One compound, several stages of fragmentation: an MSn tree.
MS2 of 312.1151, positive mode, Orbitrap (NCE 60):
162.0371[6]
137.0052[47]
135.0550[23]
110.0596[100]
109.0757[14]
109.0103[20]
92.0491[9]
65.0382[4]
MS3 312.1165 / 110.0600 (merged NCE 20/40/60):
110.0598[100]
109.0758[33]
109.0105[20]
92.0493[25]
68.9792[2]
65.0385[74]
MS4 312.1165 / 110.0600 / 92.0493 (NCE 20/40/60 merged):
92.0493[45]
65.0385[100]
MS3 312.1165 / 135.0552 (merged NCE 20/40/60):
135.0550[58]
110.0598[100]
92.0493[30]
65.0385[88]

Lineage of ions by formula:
C17H18N3OS+, minus C10H11NS gives C7H7N2O+
- Which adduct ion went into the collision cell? [M+H]+
- Molecular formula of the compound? C17H17N3OS
- Assigned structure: O=C(CC(c1ccsc1)n1cccc1)NCc1ccccn1
- What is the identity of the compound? EiM08-39258
